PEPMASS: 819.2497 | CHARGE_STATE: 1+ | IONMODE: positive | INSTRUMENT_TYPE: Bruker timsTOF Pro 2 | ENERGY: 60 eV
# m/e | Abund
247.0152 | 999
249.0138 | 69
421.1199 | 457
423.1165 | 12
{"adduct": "[2M+Na]+", "neutral_mass": "398.1300", "formula": "C21H22N2O4S", "groups": "sulfonamide, benzene ring", "smiles": "O=S(=O)(Cc1noc2ccccc12)N1CC2(CCOCC2)C1c1ccccc1"}
